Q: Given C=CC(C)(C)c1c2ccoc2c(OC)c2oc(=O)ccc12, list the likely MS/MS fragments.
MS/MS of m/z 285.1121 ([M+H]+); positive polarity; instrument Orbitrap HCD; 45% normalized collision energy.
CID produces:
# mass	rel. int.
171.081	2
183.081	3
197.060	2
199.075	5
201.055	4
211.076	6
213.055	3
225.092	3
227.034	11
227.071	10
240.042	5
253.050	11
255.065	100
268.073	6
269.081	5
270.089	3
285.113	3
